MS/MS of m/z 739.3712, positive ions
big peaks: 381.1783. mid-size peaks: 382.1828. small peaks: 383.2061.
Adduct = [2M+Na]+
Formula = C20H26N2O4
Fragments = 381.1783 C20H26N2NaO4+
Instrument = Bruker timsTOF Pro 2
Collision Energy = 40 eV
Ccs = 278.6
